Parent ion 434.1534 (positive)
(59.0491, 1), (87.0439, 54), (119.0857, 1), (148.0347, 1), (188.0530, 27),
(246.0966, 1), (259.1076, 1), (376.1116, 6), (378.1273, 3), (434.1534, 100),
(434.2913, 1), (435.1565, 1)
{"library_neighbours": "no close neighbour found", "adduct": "[M+H]+", "formula": "C24H23N3O3S", "fragments": "376.1116 C21H18N3O2S+, 188.0530 C11H10NS+, 87.0439 C4H7O2+", "rdbe": "15", "smiles": "C(c1nn(Cc2nc(-c3ccc(C)cc3)cs2)c(=O)c2ccccc12)C1OCCCO1", "name": "PHT-7.3", "instrument": "Orbitrap ID-X", "collision_energy": "NCE 20%"}
